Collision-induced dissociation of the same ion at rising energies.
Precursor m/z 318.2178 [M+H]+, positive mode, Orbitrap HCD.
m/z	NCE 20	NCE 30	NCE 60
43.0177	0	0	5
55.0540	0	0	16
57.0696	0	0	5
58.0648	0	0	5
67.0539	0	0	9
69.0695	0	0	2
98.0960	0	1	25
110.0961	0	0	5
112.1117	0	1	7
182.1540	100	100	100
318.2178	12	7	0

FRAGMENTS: 182.1540 C11H20NO+, 98.0960 C6H12N+, 55.0540 C4H7+
FORMULA: C18H27N3O2
SMILES: N1(CC2CCOC2)CCC(COc2cc(C3CC3)ncn2)CC1
